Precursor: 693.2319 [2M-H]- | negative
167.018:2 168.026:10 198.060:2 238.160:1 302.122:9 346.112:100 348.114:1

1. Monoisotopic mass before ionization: 347.1191
2. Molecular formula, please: C18H21NO4S
3. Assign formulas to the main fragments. 346.112 C18H20NO4S-; 302.122 C17H20NO2S-; 168.026 C8H8O2S-
4. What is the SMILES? Cc1cc(C)cc(N(C)S(=O)(=O)c2ccc(CCC(=O)O)cc2)c1
5. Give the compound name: 3-{4-[(3,5-dimethylphenyl)(methyl)sulfamoyl]phenyl}propanoic acid
6. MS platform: Bruker timsTOF Pro 2
7. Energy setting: 40 eV
8. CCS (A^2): 253.6
